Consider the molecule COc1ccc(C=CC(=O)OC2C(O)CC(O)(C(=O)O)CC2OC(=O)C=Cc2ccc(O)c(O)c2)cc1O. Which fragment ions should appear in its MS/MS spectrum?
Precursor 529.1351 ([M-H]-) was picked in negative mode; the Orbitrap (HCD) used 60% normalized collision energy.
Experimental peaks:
67.0186 (7), 93.0343 (49), 111.0450 (18), 133.0292 (9), 134.0372 (64), 135.0451 (38), 137.0244 (15), 155.0349 (20), 161.0243 (26), 173.0454 (100), 191.0561 (7), 193.0503 (19)
